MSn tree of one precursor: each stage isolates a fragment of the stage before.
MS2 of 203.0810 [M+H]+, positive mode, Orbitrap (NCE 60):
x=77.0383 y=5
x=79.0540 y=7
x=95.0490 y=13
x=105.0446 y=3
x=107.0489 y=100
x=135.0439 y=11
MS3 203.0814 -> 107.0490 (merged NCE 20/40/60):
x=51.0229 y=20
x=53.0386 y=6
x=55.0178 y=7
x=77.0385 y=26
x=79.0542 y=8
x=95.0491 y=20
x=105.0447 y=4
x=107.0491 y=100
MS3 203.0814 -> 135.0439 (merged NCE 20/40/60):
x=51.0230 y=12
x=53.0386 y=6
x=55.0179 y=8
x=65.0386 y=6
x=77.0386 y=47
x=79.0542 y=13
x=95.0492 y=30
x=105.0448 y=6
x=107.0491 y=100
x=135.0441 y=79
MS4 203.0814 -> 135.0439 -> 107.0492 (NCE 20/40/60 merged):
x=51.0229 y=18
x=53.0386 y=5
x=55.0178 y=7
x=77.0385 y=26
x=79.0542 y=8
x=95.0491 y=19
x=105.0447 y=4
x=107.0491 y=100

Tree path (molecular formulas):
C11H11N2O2+ -(C4H4N2O)-> C7H7O+
C11H11N2O2+ -(C3H4N2)-> C8H7O2+ -(CO)-> C7H7O+
Anyone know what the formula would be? C11H10N2O2
SMILES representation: O=C(O)c1ccc(Cn2ccnc2)cc1
